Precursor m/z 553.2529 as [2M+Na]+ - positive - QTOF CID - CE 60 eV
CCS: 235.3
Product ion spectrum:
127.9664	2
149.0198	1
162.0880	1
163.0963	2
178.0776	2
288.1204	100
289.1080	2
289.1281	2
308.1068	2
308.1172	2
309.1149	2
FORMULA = C14H19NO4
SMILES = Cc1ccc(C(=O)NCC2(C(=O)O)CCCCC2)o1
